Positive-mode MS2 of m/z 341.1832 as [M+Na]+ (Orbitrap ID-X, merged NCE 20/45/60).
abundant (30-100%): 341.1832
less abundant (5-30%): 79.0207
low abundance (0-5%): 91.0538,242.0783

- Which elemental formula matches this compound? C18H26N2O3
- Deduce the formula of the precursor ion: C18H26N2NaO3+
- Molecular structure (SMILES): N(C(=O)Nc1ccccc1OCC1CCCO1)C1CCCCC1
- Record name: N-cyclohexyl-N'-[2-(tetrahydro-2-furanylmethoxy)phenyl]urea
